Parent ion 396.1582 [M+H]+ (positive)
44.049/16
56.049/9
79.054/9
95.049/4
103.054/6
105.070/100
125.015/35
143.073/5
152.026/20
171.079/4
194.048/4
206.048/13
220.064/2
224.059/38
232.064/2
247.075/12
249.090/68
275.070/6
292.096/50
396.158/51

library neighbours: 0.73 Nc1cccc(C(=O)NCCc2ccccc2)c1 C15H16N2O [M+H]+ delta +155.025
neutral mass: 395.1513
candidate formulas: C15H29ClF3NO3S (+0.1 ppm), C21H22ClN5O (-0.9 ppm), C15H27Cl2F4N3 (-2.3 ppm), C24H23F2NS (-2.5 ppm); 60 CHNOPSFCl formulas within 5 ppm
formula: C21H22ClN5O
fragments: 292.096 C13H15ClN5O+; 249.090 C12H14ClN4+; 105.070 C8H9+
diagnostic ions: 125.015 = chlorobenzyl
smiles: CC(NC(=O)N1CCn2c(Cc3ccccc3Cl)nnc2C1)c1ccccc1
instrument: Orbitrap ID-X
collision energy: stepped or merged NCE 20/45/60
